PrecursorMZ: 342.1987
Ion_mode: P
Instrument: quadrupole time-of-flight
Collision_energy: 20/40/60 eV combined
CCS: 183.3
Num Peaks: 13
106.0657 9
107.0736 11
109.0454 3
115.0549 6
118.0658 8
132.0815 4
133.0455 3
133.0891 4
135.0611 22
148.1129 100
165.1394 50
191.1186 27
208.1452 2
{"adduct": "[M+H]+", "formula": "C20H24FN3O", "smiles": "c1ccnc(C(NC(=O)NC2CCc3cc(F)ccc32)C(C)C)c1C", "name": "3-(5-fluoro-2,3-dihydro-1H-inden-1-yl)-1-[2-methyl-1-(3-methylpyridin-2-yl)propyl]urea"}
